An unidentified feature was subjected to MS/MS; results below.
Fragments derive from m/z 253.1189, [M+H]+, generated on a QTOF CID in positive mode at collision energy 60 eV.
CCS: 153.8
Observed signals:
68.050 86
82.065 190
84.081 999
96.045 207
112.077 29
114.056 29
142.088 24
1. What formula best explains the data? C12H16N2O4
2. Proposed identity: 3-methyl-1-[2-(5-methyl-1,2-oxazol-3-yl)acetyl]pyrrolidine-3-carboxylic acid
3. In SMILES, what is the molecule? Cc1cc(CC(=O)N2CCC(C)(C(=O)O)C2)no1
